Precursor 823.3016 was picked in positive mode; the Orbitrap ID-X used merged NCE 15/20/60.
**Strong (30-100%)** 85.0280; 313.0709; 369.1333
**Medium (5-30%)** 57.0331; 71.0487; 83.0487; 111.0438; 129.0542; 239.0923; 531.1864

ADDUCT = [M+H]+
FORMULA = C39H50O19
GROUPS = phenol; alcohol; methoxy; glycoside; benzene ring; prenyl
SMILES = O=c1c(OC2OC(C)C(O)C(O)C2OC2OC(C)C(O)C(O)C2O)c(-c2ccc(OC)cc2)oc2c(CC=C(C)C)c(OC3OC(CO)C(O)C(O)C3O)cc(O)c12
NAME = Epimedin C
MAIN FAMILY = Berberidaceae
